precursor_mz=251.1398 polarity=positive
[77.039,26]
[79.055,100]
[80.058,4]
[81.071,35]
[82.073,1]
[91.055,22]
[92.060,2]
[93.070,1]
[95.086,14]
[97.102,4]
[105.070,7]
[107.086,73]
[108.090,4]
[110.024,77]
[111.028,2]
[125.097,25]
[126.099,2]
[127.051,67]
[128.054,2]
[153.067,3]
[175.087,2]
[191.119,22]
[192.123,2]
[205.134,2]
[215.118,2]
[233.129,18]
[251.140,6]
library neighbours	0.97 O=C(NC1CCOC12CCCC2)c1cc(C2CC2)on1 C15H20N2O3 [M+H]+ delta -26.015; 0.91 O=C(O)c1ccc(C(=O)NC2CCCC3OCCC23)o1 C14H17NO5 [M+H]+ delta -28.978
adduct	[M+H]+
candidate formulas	C13H18N2O3 (+3.1 ppm), C11H23O4P (-3.5 ppm), C12H23ClO3 (-4.2 ppm), C11H15FN6 (-6.8 ppm), C13H18F4 (-7.8 ppm); 9 CHNOPSFCl formulas within 10 ppm
formula	C13H18N2O3
name	5-methyl-N-{1-oxaspiro[4.4]nonan-4-yl}-1,2-oxazole-3-carboxamide
smiles	Cc1cc(C(=O)NC2CCOC23CCCC3)no1
instrument	Bruker timsTOF Pro 2
collision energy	20/40/60 eV combined
ccs	155.5
